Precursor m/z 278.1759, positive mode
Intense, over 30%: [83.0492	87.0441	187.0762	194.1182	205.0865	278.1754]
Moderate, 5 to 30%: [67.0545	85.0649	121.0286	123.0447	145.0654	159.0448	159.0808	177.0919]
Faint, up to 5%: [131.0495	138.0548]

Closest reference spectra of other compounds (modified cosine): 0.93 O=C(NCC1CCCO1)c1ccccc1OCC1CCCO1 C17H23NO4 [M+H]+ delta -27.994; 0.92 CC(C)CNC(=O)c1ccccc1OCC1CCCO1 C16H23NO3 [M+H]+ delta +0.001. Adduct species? [M+H]+. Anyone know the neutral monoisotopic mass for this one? 277.1678. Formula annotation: C16H23NO3. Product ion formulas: 205.0865 C12H13O3+; 194.1182 C11H16NO2+; 187.0762 C12H11O2+; 177.0919 C11H13O2+; 123.0447 C7H7O2+; 87.0441 C4H7O2+; 85.0649 C5H9O+; 83.0492 C5H7O+. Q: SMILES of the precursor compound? CCC(C)NC(=O)c1ccccc1OCC1CCCO1. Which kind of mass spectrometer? Bruker timsTOF Pro 2. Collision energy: 20 eV. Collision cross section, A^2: 166.4.
